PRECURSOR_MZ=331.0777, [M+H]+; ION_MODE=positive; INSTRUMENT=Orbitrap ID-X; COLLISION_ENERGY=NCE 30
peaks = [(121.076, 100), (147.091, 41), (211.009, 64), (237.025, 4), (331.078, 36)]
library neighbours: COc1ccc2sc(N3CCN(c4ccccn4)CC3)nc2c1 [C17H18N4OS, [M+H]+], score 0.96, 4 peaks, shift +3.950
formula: C16H15ClN4S
groups: benzene ring; pyridine; piperazine; thiazole; aryl chloride
name: 4-chloro-2-[4-(pyridin-2-yl)piperazin-1-yl]-1,3-benzothiazole
smiles: Clc1cccc2sc(N3CCN(c4ccccn4)CC3)nc12
